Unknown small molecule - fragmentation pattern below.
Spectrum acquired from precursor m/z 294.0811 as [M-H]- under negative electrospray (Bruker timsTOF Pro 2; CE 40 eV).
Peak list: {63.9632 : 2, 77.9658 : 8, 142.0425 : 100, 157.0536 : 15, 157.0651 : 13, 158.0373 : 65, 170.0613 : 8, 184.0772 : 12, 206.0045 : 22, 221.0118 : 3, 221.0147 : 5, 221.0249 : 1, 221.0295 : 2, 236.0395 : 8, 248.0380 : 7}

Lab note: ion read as [M-H]-, so M = 294.0811 + 1.0073 = 295.0884 Da.
Neutral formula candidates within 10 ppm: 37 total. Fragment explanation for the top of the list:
C12H11F2N5O2 +1.0 ppm, 95%
C14H17NO4S +1.9 ppm, 99%
C7H12ClF2N9 +3.9 ppm, 95%
C8H18N5O3PS +5.4 ppm, 99%
Candidate C14H17NO4S preferred (+1.9 ppm, RDBE 7); candidates such as C8H18N5O3PS achieve the same coverage only with more heteroatom kinds.
Key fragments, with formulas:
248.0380 C12H10NO3S-, loss of C2H6O
236.0395 C11H10NO3S-, loss of C3H6O
221.0147 C10H7NO3S-, loss of C4H9O
157.0651 C11H9O-, loss of C3H7NO3S
142.0425 C10H6O-, loss of C4H10NO3S
77.9658 NO2S-, loss of C14H16O2
Here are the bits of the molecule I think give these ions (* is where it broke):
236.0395 *NS(=O)(=O)c1ccc(OC)c2ccccc12
221.0147 *NS(=O)(=O)c1ccc(O*)c2ccccc12
157.0651 *c1ccc(OC)c2ccccc12
142.0425 *Oc1ccc(*)c2ccccc12
This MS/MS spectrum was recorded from COc1ccc(S(=O)(=O)NC(C)CO)c2ccccc12, which has the formula C14H17NO4S.
